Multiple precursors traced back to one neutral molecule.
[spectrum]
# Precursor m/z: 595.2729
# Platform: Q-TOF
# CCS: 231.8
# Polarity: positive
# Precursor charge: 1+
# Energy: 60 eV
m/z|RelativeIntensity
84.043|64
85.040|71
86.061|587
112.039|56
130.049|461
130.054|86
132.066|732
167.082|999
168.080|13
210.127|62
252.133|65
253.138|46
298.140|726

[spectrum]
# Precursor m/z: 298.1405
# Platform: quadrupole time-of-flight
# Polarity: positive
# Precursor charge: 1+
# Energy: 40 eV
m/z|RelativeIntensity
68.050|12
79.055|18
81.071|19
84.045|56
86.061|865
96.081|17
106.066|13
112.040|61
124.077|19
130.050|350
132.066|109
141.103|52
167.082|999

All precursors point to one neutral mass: 297.1328 from 595.2729 as [2M+H]+, 297.1332 from 298.1405 as [M+H]+.
{"formula": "C13H19N3O5", "fragments": "from the [2M+H]+ precursor, 298.140 C13H20N3O5+; 167.082 C8H11N2O2+; 132.066 C5H10NO3+; 130.049 C5H8NO3+; 86.061 C4H8NO+", "smiles": "CC(C)(C)c1cc(NC(=O)N2CCOC(C(=O)O)C2)no1", "name": "4-[(5-tert-butyl-1,2-oxazol-3-yl)carbamoyl]morpholine-2-carboxylic acid"}
